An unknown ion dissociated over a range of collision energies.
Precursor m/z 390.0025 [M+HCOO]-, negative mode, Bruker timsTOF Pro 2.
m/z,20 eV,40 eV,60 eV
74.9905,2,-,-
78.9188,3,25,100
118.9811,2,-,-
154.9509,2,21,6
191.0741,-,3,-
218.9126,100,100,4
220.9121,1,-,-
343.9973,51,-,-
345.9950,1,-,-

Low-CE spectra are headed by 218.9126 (C6H4BrO2S-); high-CE spectra are headed by 78.9188 (Br-).
Elemental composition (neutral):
C13H16BrNO3S
Give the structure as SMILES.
C=C(C)CNC(=O)CCS(=O)(=O)c1cccc(Br)c1
